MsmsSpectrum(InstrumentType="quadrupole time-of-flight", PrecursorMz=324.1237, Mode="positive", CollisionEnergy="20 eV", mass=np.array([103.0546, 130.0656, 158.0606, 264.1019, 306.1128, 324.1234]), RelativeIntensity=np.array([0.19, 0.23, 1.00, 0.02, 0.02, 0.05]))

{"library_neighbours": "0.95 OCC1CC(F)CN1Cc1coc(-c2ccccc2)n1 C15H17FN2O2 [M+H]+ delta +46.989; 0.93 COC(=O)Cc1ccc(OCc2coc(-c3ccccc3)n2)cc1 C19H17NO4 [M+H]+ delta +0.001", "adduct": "[M+H]+", "formula": "C19H17NO4", "fragments": "158.0606 C10H8NO+; 130.0656 C9H8N+; 103.0546 C8H7+", "smiles": "O=C(O)CCc1ccc(OCc2coc(-c3ccccc3)n2)cc1"}
